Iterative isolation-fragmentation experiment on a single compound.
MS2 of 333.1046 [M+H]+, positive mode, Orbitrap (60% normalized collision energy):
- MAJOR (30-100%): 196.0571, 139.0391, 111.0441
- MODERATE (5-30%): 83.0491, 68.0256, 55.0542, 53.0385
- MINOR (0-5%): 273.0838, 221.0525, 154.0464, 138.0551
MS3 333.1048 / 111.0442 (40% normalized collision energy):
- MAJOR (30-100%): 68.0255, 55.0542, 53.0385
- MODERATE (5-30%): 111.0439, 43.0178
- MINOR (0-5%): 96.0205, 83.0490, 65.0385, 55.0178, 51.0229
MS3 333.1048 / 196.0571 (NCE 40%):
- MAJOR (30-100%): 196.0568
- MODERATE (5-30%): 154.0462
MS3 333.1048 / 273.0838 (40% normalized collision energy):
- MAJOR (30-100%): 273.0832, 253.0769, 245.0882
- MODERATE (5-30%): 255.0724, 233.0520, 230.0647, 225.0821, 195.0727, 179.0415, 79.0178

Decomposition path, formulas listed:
C17H15F2N2O3+, minus C11H8F2N2O gives C6H7O2+
C17H15F2N2O3+, minus C2H4O2 gives C15H11F2N2O+
formula: C17H14F2N2O3
smiles: O(C)Cc1ccc(C(=O)Nc2cc(C)nc3c(F)cc(F)cc23)o1
